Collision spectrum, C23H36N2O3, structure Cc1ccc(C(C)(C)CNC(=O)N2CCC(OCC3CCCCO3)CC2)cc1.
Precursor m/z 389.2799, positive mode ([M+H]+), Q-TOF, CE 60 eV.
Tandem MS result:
MAJOR (> 30 %): 84.0821,105.0709 | MODERATE (5–30 %): 77.0402,79.0557,81.0715,82.0668,110.0609,119.0865 | MINOR (≤ 5 %): 67.0561,91.0555,99.0813,103.0547,119.0500,190.1239
